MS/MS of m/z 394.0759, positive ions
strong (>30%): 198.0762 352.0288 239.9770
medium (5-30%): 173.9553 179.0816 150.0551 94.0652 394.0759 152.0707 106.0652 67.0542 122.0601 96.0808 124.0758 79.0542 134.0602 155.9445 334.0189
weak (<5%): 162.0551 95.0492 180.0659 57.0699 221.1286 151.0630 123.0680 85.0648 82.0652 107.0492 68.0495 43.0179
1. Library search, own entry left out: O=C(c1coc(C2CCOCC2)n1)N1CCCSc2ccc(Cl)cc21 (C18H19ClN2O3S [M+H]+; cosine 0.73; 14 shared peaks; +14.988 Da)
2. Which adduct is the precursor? [M+H]+
3. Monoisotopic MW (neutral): 393.0688
4. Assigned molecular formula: C17H20BrN3O3
5. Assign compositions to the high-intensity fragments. 352.0288 C14H15BrN3O3+, 239.9770 C8H7BrN3O+, 179.0816 C9H11N2O2+, 150.0551 C8H8NO2+, 94.0652 C6H8N+
6. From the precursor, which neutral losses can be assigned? C3H6 (propene) to 352.0288
7. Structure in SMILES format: CC(C)N(C(=O)c1coc(C2CCOCC2)n1)c1ccc(Br)cn1
8. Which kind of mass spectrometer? Orbitrap ID-X
9. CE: stepped or merged NCE 20/30/60
